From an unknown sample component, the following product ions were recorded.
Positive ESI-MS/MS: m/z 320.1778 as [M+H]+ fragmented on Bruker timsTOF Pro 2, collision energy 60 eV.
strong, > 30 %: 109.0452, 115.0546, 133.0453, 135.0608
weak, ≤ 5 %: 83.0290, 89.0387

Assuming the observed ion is [M+H]+, M is 320.1778 - 1.0073 = 319.1705 Da.
24 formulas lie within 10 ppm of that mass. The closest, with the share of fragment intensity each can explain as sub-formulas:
C17H22FN3O2 +2.9 ppm, 100%
C17H25N3OS -4.1 ppm, 100%
C22H22FN -9.7 ppm, 100%
Both C17H22FN3O2 and C22H22FN annotate the same product ions, yet the formula is C17H22FN3O2 (+2.9 ppm, RDBE 8).
Key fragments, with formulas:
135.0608 C9H8F+, loss of C8H15N3O2
133.0453 C9H6F+, loss of C8H17N3O2
115.0546 C9H7+, loss of C8H16FN3O2
109.0452 C7H6F+, loss of C10H17N3O2; fluorobenzyl
Annotation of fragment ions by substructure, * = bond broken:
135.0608 *C1(c2ccc(F)cc2)CC1
133.0453 *C1(c2ccc(F)cc2)CC1
115.0546 *c1ccc(C2(*)CC2)cc1
Structure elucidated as c1cc(F)ccc1C1(C(=O)N2CCN(CC(=O)NC)CC2)CC1; its formula is C17H22FN3O2.
